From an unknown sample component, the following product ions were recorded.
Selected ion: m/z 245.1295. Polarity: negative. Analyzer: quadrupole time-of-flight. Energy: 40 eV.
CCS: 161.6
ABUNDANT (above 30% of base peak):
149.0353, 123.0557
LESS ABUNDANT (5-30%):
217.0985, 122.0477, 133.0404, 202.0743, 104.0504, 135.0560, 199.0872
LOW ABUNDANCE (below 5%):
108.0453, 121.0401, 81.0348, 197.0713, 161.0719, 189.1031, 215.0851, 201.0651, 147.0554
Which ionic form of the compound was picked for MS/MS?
[M-H]-
Determine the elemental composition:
C14H18N2O2
SMILES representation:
C=CCC1(C(=O)Nc2ccc(C)nc2O)CCC1
Compound:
N-(2-hydroxy-6-methylpyridin-3-yl)-1-(prop-2-en-1-yl)cyclobutane-1-carboxamide
